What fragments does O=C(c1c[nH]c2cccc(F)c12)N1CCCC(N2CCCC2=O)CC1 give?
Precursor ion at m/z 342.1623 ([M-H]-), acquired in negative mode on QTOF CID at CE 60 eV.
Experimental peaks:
strong (>30%): 257.1095 134.0412 133.0335 84.0465
medium (5-30%): 342.1630 161.0289 113.0265 82.0309
